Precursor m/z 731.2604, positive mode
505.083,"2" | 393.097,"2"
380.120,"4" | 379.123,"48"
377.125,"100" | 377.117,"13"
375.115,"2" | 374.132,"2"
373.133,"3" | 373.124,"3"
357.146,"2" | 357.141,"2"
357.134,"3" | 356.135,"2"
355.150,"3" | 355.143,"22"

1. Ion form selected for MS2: [2M+Na]+
2. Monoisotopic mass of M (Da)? 354.1346
3. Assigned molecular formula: C17H23ClN2O4
4. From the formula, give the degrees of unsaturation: 7
5. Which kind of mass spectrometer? Bruker timsTOF Pro 2
6. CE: 20 eV
7. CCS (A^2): 249.5
